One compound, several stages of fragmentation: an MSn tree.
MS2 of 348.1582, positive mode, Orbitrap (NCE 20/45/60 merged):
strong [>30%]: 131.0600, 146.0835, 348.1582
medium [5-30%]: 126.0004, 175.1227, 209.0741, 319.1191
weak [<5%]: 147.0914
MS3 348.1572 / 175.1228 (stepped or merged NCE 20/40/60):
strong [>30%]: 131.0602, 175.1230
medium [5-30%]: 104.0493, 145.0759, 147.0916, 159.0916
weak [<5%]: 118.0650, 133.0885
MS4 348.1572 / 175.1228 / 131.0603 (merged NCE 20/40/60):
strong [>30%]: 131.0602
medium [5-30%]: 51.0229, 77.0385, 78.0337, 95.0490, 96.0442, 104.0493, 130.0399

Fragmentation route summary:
C17H23ClN5O+, minus C6H8ClN3O gives C11H15N2+, minus C3H8 gives C8H7N2+
How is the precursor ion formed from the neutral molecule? [M+H]+
Best-fit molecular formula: C17H22ClN5O
Connectivity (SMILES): CCN(CC)c1ccc(C=NNC(=O)c2c(Cl)c(C)nn2C)cc1
